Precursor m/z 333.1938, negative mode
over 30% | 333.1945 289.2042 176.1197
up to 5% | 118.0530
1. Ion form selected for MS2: [M-H]-
2. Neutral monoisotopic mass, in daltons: 334.2005
3. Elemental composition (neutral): C17H26N4O3
4. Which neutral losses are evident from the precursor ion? CO2 (carbon dioxide) to 289.2042
5. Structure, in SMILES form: CC(C)CC(NC(=O)c1ccnc(N2CCN(C)CC2)c1)C(=O)O
6. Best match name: (2R)-4-methyl-2-{[2-(4-methylpiperazin-1-yl)pyridin-4-yl]formamido}pentanoic acid
7. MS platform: Bruker timsTOF Pro 2
8. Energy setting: stepped 20/40/60 eV
9. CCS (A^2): 194.2
